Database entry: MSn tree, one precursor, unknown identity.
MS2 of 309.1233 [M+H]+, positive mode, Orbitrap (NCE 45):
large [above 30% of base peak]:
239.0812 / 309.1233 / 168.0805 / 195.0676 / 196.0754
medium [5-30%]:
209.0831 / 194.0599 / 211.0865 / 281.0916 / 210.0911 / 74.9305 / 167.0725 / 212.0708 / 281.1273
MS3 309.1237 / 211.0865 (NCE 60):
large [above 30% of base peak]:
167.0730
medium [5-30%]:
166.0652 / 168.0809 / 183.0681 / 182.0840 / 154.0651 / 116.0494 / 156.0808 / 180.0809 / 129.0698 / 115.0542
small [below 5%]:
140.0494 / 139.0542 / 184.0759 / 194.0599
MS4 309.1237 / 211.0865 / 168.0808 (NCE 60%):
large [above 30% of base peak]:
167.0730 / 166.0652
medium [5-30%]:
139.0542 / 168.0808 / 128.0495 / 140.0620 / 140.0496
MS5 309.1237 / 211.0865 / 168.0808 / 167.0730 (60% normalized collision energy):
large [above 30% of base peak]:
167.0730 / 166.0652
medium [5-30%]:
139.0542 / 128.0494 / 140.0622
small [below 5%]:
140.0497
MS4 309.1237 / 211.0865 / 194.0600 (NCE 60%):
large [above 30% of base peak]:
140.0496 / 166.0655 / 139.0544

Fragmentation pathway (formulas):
C18H17N2O3+, minus C5H6O2 gives C13H11N2O+, minus CHNO gives C12H10N+, minus H gives C12H9N+
C18H17N2O3+, minus C5H6O2 gives C13H11N2O+, minus H3N gives C13H8NO+
1. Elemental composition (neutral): C18H16N2O3
2. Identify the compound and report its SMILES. n1c(-c2ccco2)cc(C(=O)NC2CCOC2)c2ccccc12
